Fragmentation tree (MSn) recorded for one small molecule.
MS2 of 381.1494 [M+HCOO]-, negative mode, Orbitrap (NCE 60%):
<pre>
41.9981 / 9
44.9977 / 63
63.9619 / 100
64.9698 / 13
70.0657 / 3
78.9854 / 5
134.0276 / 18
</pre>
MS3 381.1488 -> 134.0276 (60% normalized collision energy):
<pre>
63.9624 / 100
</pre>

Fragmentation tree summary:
C18H25N2O5S- -(C14H17NO3)-> C4H8NO2S-
- Based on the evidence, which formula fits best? C17H24N2O3S
- Please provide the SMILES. C1CCC(C(NC(=O)N2CCS(=O)(=O)CC2)c2ccccc2)C1
